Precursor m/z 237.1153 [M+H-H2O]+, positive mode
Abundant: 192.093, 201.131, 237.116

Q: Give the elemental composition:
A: C11H15FN4O2
Q: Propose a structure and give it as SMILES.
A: NC(=O)CC1(O)CCCN(c2ncc(F)cn2)C1
Q: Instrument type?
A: Bruker timsTOF Pro 2
Q: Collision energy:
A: 20 eV
Q: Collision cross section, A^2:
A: 149.1
